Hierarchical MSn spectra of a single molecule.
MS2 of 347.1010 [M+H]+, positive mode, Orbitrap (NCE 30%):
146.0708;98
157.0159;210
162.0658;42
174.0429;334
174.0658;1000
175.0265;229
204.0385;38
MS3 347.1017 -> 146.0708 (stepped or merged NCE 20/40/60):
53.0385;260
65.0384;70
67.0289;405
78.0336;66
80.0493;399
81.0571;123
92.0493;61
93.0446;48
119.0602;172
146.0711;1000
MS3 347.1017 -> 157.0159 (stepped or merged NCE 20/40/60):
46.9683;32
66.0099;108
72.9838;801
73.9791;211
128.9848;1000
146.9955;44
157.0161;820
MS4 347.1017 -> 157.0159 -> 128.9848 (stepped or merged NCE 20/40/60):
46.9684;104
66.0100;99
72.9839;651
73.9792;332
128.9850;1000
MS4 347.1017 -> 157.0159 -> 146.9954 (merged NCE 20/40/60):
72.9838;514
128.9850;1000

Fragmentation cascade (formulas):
C15H16ClN6O2+ -(C7H8ClN3O2)-> C8H8N3+
C15H16ClN6O2+ -(C9H10N4O)-> C6H6ClN2O+ -(C2H4)-> C4H2ClN2O+
Formula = C15H15ClN6O2
Smiles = c1(Cl)cn(CC)nc1C(=O)N1CCc2nc3cc[nH]n3c(=O)c2C1
